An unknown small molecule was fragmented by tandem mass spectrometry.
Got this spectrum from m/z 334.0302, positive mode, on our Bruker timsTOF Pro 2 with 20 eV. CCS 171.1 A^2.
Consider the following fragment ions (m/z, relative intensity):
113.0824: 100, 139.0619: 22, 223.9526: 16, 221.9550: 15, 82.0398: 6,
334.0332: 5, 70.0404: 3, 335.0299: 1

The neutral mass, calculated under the [M+H]+ assumption, is 334.0302 - 1.0073 = 333.0229 Da.
Allowing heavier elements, C13H12BrN5O fits at +1.2 ppm (RDBE 10).
Here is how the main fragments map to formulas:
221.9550 C9H5BrNO+, loss of C4H8N4
139.0619 C5H7N4O+, loss of C8H6BrN
113.0824 C4H9N4+, loss of C9H4BrNO
82.0398 C3H4N3+, loss of C10H9BrN2O
70.0404 C2H4N3+, loss of C11H9BrN2O
ID: CN(Cc1nnc[nH]1)C(=O)c1cc2cc(Br)ccc2[nH]1  FORMULA: C13H12BrN5O
